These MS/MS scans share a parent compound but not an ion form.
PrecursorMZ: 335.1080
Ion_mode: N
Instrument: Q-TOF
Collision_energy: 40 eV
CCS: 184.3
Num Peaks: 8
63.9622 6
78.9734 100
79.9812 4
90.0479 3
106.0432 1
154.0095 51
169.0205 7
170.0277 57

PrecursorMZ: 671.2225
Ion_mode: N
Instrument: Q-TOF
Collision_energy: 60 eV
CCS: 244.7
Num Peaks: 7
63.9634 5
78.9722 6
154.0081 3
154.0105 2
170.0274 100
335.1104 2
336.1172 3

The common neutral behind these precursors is 336.1153 from 335.1080 as [M-H]-, 336.1149 from 671.2225 as [2M-H]-.
Identify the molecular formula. C16H20N2O4S. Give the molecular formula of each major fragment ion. from the [2M-H]- precursor, 170.0274 C7H8NO2S-, 78.9722 HNO2S-, 63.9634 O2S-. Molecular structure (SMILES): Cc1oc(C)c(C(=O)NCCc2ccc(S(N)(=O)=O)cc2)c1C.
